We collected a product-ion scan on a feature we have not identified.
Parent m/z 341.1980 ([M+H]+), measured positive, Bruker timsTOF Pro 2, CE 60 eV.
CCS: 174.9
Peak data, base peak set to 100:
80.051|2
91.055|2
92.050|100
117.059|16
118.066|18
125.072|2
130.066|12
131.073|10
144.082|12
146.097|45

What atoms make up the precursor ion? C19H25N4O2+. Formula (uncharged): C19H24N4O2. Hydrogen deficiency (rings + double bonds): 10. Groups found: amide; pyridine; morpholine; pyrazole. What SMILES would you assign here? O=C(N1CCOC(Cn2cccn2)C1)C1(c2cccnc2)CCCC1.
